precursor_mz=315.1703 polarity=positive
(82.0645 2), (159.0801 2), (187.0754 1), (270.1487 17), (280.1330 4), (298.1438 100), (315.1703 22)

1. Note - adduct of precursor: [M+H]+
2. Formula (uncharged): C18H22N2O3
3. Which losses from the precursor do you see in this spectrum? H3N (ammonia) to 298.1438; CH3NO (formamide (or NH3 + CO)) to 270.1487
4. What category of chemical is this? Phenylpropanoids and polyketides > Coumarins and derivatives
5. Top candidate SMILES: Cc1ccc2c(CN3CCC(C(N)=O)CC3)cc(=O)oc2c1C
6. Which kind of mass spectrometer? Orbitrap ID-X
7. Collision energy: NCE 30%
